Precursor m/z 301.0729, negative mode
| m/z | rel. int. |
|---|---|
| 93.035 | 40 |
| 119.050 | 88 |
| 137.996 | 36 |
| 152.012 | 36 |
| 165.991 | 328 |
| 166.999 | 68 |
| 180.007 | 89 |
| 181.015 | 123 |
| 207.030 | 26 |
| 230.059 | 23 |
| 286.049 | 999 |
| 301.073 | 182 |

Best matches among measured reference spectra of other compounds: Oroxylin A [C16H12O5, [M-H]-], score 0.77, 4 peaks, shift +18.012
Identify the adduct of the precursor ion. [M-H]-
Formulas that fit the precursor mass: C8H12FN8O2P (-1.0 ppm), C7H16F2N6OS2 (+2.2 ppm), C16H14O6 (+3.8 ppm), C10H16F2O8 (-3.8 ppm), C10H7FN10O (+4.4 ppm); 29 CHNOPSFCl formulas within 5 ppm
What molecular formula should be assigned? C16H14O6
What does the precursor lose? CH3 (a methyl radical) to 286.049
Classification: Flavonoids
Biosynthetic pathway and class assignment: Shikimates and Phenylpropanoids > Flavonoids > Flavanones
Functional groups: ketone; phenol; methoxy; benzene ring
Common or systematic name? 6-Methoxynaringenin
SMILES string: COc1c(O)cc2c(c1O)C(=O)CC(c1ccc(O)cc1)O2
Which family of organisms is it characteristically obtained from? Asteraceae
MS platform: Orbitrap ID-X
CE: NCE 30
